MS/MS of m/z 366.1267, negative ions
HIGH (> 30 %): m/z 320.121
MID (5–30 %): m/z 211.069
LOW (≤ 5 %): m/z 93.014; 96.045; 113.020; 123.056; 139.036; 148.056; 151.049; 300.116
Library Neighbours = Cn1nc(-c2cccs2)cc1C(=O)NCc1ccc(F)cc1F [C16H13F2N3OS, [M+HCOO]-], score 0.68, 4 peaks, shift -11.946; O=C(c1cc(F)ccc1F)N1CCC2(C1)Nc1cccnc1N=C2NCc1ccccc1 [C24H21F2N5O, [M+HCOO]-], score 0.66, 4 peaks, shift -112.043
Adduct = [M+HCOO]-
Neutral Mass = 321.1289
Candidate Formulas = C16H17F2N3O2 (-1.2 ppm), C10H19F4N3O4 (-8.3 ppm), C8H22ClF2N7S (-9.0 ppm), C11H23ClF3N3S (+9.9 ppm); 44 CHNOPSFCl formulas within 10 ppm
Formula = C16H17F2N3O2
Precursor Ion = C17H18F2N3O4-
Fragments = 320.121 C16H16F2N3O2-, 211.069 C10H9F2N2O-, 148.056 C9H7FN-, 123.056 C6H7N2O-, 113.020 C6H3F2-
Smiles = c1(CNC(=O)N2CCc3c(F)ccc(F)c3C2)c(C)noc1C
Name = N-[(3,5-dimethyl-1,2-oxazol-4-yl)methyl]-5,8-difluoro-1,2,3,4-tetrahydroisoquinoline-2-carboxamide
Instrument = Bruker timsTOF Pro 2
Collision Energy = stepped 20/40/60 eV
Ccs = 184.2
